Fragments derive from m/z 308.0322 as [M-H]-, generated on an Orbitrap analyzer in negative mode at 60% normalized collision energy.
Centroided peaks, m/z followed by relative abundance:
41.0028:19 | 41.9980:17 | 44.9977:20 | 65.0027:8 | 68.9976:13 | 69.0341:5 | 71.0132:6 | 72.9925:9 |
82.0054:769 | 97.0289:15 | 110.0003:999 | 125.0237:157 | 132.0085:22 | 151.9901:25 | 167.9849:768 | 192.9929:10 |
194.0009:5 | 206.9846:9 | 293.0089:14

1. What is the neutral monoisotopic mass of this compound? 309.0404
2. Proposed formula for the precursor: C14H11ClNO5-
3. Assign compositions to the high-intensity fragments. 167.9849 C7H3ClNO2-, 125.0237 C6H5O3-
4. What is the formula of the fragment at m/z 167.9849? C7H3ClNO2-
5. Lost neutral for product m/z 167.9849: C7H8O3
6. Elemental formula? C14H12ClNO5
7. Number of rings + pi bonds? 9
8. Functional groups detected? amide, methoxy, benzene ring, aryl chloride
9. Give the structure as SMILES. COc1ccc(NC(=O)c2cc(=O)c(OC)co2)cc1Cl
